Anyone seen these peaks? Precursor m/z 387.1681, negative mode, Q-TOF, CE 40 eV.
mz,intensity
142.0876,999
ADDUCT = [M-H]-
CANDIDATE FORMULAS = C20H20N8O (-1.6 ppm), C19H24N4O5 (+1.8 ppm), C12H27ClF2N8S (+4.6 ppm), C17H29F4O3P (-9.4 ppm); 101 CHNOPSFCl formulas within 10 ppm
FORMULA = C19H24N4O5
NAME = 1-({1-[3-(2-methoxyphenyl)-1,2,4-oxadiazol-5-yl]ethyl}carbamoyl)-3-methylpiperidine-4-carboxylic acid
SMILES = COc1ccccc1-c1noc(C(C)NC(=O)N2CCC(C(=O)O)C(C)C2)n1
